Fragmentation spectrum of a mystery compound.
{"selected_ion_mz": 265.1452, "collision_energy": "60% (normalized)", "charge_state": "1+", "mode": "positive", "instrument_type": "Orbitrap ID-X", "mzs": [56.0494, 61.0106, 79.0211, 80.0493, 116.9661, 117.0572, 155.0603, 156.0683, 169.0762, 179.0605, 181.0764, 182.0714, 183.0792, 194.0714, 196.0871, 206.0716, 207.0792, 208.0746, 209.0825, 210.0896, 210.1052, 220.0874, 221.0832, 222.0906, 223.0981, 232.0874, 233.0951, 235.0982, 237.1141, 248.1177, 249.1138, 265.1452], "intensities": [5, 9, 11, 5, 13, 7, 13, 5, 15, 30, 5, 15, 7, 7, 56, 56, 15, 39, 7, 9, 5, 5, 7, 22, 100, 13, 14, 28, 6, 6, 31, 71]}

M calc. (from [M+H]+): 265.1452 - 1.0073 = 264.1379 Da
Got 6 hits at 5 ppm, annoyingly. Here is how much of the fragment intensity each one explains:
C13H25FS2 -0.9 ppm, 44%
C16H16N4 +1.6 ppm, 90%
C8H17F5N4 +2.2 ppm, 65%
C12H21FO5 +2.4 ppm, 43%
C8H20N6O2S +4.1 ppm, 30%
The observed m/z 196.0871 matches C12H10N3+, which is contained in C16H16N4 and absent from C8H17F5N4.
Final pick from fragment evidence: C16H16N4, at +1.6 ppm, RDBE 11.
Here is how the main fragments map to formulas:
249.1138 C15H13N4+, loss of CH4
235.0982 C14H11N4+, loss of C2H6
223.0981 C13H11N4+, loss of C3H6
222.0906 C13H10N4+, loss of C3H7
208.0746 C12H8N4+, loss of C4H9
206.0716 C13H8N3+, loss of C3H9N
196.0871 C12H10N3+, loss of C4H7N
179.0605 C12H7N2+, loss of C4H10N2
169.0762 C11H9N2+, loss of C5H8N2
Compound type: Bipyridines and oligopyridines
With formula C16H16N4, the structure that explains the spectrum is CC1CCc2nc(N)c(C#N)c(-c3cccnc3)c2C1.
